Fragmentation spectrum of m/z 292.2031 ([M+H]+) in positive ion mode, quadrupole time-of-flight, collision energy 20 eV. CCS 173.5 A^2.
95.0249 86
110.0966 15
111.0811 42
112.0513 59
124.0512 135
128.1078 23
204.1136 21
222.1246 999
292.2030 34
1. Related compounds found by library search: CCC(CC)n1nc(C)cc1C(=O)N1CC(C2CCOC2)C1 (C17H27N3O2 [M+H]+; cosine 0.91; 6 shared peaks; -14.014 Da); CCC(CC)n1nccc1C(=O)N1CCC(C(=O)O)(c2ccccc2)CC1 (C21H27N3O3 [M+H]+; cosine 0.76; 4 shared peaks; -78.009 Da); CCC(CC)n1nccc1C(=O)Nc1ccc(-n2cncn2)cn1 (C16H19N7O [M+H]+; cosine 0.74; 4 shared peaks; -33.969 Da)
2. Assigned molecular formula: C16H25N3O2
3. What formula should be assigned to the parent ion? C16H26N3O2+
4. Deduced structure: CCC(CC)n1nccc1C(=O)N1CC2(CCOCC2)C1
